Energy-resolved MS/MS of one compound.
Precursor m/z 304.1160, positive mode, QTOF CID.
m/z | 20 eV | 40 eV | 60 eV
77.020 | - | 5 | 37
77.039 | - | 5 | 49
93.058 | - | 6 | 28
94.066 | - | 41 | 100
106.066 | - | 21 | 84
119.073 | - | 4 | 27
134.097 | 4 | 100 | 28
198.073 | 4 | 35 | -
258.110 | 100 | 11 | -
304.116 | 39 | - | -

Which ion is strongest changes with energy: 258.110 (C13H15F3NO+) at the low end, 94.066 (C6H8N+) at the high end.
1. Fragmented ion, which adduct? [M+H]+
2. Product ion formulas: 258.110 C13H15F3NO+, 119.073 C8H9N+, 106.066 C7H8N+, 94.066 C6H8N+, 93.058 C6H7N+, 77.039 C6H5+, 77.020 C3H3F2+
3. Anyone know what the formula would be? C14H16F3NO3
4. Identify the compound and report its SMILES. CC(C)(C(=O)O)c1ccc(NC(=O)CCC(F)(F)F)cc1
